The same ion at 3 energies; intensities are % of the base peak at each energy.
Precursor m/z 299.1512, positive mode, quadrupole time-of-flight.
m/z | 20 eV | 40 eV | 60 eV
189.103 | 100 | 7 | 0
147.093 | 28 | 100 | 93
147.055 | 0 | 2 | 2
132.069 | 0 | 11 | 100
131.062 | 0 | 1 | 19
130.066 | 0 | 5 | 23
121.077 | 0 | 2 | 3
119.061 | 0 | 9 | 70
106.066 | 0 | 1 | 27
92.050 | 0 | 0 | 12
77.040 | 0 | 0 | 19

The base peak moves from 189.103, C11H13N2O+, at the lowest energy to 132.069, C8H8N2+, at the highest.
adduct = [M+H]+
fragments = 189.103 C11H13N2O+, 147.093 C9H11N2+, 132.069 C8H8N2+, 131.062 C8H7N2+, 130.066 C9H8N+, 119.061 C7H7N2+, 106.066 C7H8N+, 92.050 C6H6N+
formula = C16H18N4O2
smiles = CC1CC(=O)Nc2ccccc2N1Cc1nc(C2CC2)no1
